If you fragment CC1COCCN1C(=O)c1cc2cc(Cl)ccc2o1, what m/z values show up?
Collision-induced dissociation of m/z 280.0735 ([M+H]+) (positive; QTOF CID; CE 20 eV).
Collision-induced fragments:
[100.0761,0.02] [C5H10NO+];
[178.9902,1.00] [C9H4ClO2+];
[189.0528,0.22];
[222.0321,0.21] [C11H9ClNO2+];
[223.0157,0.02] [C11H8ClO3+];
[280.0741,0.78] [C14H15ClNO3+]
Ion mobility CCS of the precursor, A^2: 162.1
